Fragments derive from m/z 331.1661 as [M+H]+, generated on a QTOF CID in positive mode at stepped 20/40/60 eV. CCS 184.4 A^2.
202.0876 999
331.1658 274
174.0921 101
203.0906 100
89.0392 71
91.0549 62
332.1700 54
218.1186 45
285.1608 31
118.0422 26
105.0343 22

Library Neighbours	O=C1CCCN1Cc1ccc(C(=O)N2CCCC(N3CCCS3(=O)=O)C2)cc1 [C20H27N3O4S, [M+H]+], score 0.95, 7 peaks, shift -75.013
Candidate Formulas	C18H22N2O4 (+2.6 ppm), C12H23N6O3P (+5.7 ppm), C13H20F2N6O2 (-8.3 ppm), C11H27N2O7P (+9.8 ppm); 48 CHNOPSFCl formulas within 10 ppm
Formula	C18H22N2O4
Fragments	285.1608 C17H21N2O2+; 218.1186 C13H16NO2+; 202.0876 C12H12NO2+; 174.0921 C11H12NO+; 91.0549 C7H7+; 89.0392 C7H5+
Diagnostic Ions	105.0343 = benzoyl, 91.0549 = benzyl/tropylium
Smiles	O=C1CCCN1Cc1ccc(C(=O)N2CCC(C)(C(=O)O)C2)cc1
Name	3-methyl-1-{4-[(2-oxopyrrolidin-1-yl)methyl]benzoyl}pyrrolidine-3-carboxylic acid
